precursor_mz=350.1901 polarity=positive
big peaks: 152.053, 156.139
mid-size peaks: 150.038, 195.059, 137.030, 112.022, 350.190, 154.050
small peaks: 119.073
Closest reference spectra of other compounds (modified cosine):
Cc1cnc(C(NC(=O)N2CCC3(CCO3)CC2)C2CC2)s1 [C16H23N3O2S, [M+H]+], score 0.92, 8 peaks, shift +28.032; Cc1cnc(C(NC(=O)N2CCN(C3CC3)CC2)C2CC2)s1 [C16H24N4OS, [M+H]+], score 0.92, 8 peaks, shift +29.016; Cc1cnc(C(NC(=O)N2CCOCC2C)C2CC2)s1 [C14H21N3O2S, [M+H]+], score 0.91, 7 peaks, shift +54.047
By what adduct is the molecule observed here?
[M+H]+
Neutral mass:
349.1824
Assigned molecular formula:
C18H27N3O2S
Formula, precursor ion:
C18H28N3O2S+
Write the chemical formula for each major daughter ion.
195.059 C9H11N2OS+; 156.139 C9H18NO+; 152.053 C8H10NS+; 150.038 C8H8NS+; 137.030 C7H7NS+
Q: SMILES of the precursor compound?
C1(C2CCCO2)CCN(C(=O)NC(c2ncc(C)s2)C2CC2)CC1
Instrument:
Bruker timsTOF Pro 2
Collision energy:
stepped 20/40/60 eV
CCS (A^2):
188.9
